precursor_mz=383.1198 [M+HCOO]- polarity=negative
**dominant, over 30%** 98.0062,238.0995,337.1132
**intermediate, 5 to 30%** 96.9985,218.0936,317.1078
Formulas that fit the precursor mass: C15H19FN4O2S (+1.0 ppm), C17H20ClFN2O2 (+5.5 ppm), C15H24F2O2S2 (+8.9 ppm); 71 CHNOPSFCl formulas within 10 ppm. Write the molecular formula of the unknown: C15H19FN4O2S. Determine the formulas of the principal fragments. 337.1132 C15H18FN4O2S-; 317.1078 C15H17N4O2S-; 238.0995 C11H13FN3O2-; 218.0936 C11H12N3O2-; 98.0062 C4H4NS-. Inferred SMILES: Cc1cc(CN2CC(F)CC2CNC(=O)Nc2ccsc2)on1. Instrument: Bruker timsTOF Pro 2. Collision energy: stepped 20/40/60 eV. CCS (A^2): 197.7.
